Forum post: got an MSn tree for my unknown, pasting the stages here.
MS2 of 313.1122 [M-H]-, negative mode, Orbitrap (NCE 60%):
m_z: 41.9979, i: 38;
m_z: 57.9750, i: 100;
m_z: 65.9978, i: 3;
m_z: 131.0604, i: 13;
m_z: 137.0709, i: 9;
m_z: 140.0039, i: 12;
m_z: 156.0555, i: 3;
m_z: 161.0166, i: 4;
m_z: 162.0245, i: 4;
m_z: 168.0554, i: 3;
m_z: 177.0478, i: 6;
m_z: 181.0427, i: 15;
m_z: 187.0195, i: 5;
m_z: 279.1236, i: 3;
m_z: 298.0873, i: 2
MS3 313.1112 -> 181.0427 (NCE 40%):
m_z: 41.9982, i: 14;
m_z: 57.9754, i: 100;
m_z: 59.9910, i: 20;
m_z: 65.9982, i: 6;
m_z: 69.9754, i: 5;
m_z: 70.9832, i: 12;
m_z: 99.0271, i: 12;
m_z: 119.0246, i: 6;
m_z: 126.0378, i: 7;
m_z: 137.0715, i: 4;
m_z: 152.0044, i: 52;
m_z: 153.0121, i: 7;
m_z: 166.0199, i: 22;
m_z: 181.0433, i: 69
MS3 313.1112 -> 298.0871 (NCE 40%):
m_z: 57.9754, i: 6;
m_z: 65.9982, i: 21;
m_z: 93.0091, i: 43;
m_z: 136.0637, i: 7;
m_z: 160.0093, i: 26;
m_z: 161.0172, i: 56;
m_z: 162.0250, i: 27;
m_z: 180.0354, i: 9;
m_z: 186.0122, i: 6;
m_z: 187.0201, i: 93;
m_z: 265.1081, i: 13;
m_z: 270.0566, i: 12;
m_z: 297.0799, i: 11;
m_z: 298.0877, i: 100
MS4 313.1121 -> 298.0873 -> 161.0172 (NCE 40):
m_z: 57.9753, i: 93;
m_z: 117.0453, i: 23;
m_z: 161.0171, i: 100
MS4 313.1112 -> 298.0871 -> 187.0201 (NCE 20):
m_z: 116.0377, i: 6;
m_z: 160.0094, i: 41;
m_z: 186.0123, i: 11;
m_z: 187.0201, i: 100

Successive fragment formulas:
C16H17N4OS- -(C8H8N2)-> C8H9N2OS-
C16H17N4OS- -(CH3)-> C15H14N4OS- -(C7H9N2O)-> C8H5N2S-
{"formula": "C16H18N4OS", "smiles": "O=c1cc(CCC)[nH]c(SCc2nc3ccccc3n2C)n1"}
